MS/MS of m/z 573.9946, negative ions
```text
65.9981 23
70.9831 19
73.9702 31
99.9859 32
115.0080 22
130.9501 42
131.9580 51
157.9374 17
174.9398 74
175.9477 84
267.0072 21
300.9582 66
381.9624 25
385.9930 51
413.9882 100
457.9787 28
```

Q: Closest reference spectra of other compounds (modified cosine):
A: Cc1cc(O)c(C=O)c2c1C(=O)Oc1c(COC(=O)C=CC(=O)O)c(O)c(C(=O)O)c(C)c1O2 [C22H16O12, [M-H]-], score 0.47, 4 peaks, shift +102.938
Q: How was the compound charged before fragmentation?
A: [M-H]-
Q: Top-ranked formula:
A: C17H17N7O8S4
Q: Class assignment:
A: Beta lactams
Q: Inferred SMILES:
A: COC1(NC(=O)C2SC(=C(C(N)=O)C(=O)O)S2)C(=O)N2C(C(=O)O)=C(CSc3nnnn3C)CSC21
Q: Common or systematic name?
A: cefotetan
Q: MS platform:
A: Orbitrap ID-X
Q: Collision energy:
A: NCE 15/20/60 merged
